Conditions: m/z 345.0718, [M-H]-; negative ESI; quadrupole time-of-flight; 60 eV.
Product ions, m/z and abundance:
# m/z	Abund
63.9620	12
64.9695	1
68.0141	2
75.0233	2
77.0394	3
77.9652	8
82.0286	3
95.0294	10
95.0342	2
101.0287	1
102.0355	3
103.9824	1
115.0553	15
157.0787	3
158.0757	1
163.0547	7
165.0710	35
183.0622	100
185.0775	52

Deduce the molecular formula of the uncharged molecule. C17H15FN2O3S. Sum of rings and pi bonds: 11. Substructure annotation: sulfonamide, benzene ring, aryl fluoride. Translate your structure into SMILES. O=S(=O)(Cc1ccon1)NC(c1ccccc1)c1cccc(F)c1.
